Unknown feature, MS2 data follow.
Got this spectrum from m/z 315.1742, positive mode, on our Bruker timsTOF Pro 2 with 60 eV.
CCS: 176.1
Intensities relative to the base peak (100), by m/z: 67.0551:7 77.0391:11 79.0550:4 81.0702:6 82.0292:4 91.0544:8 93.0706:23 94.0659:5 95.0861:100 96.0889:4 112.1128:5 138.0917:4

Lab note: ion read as [M+H]+, so M = 315.1742 - 1.0073 = 314.1669 Da.
Of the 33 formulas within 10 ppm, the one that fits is C15H26N2O3S (+1.6 ppm, RDBE 4).
Formulas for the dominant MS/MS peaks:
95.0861 C7H11+, loss of C8H16N2O3S
93.0706 C7H9+, loss of C8H18N2O3S
91.0544 C7H7+, loss of C8H20N2O3S
77.0391 C6H5+, loss of C9H22N2O3S
67.0551 C5H7+, loss of C10H20N2O3S
Possible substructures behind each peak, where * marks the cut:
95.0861 *CC1CCCC1C*
93.0706 *CC1CCCC1C*
67.0551 *CC1CCC1
Top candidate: N-(2-cyclobutylmethanesulfonylethyl)-octahydrocyclopenta[c]pyrrole-2-carboxamide, C15H26N2O3S, SMILES O=C(NCCS(=O)(=O)CC1CCC1)N1CC2CCCC2C1
